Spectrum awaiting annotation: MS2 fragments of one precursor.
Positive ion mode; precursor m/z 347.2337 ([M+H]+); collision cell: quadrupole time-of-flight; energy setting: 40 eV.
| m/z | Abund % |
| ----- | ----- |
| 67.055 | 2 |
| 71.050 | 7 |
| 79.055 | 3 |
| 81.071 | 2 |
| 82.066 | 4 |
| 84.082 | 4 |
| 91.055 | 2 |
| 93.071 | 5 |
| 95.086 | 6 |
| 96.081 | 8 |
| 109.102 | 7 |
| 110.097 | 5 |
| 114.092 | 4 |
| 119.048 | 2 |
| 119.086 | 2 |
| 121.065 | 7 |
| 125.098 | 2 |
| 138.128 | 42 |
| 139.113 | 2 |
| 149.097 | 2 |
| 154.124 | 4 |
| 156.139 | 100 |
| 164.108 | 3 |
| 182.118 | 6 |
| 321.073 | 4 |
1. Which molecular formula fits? C20H30N2O3
2. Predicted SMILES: CCOc1cccc(CCNC(=O)N2CCC(C3CCCO3)CC2)c1
3. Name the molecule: N-[2-(3-ethoxyphenyl)ethyl]-4-(oxolan-2-yl)piperidine-1-carboxamide
